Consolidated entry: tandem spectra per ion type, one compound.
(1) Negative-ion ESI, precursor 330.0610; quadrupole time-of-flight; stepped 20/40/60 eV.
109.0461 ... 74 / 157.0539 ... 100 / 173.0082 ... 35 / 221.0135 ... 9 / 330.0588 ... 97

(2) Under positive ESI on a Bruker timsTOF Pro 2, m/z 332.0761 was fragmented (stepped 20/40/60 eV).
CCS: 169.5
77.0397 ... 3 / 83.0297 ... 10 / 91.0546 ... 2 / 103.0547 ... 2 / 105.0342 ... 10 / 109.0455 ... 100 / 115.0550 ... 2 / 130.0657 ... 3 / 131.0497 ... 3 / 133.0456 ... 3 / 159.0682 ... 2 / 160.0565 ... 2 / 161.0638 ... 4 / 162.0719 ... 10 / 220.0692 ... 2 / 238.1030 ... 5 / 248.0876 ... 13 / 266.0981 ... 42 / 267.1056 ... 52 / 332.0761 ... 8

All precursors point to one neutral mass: 331.0683 from 330.0610 as [M-H]-; 331.0688 from 332.0761 as [M+H]+.
{"formula": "C17H14FNO3S", "fragments": "from the [M-H]- precursor, 173.0082 C7H6FO2S-, 109.0461 C7H6F-", "smiles": "O=S(=O)(Cc1cccc(F)c1)Cc1cc(-c2ccccc2)on1", "name": "3-{[(3-fluorophenyl)methanesulfonyl]methyl}-5-phenyl-1,2-oxazole"}
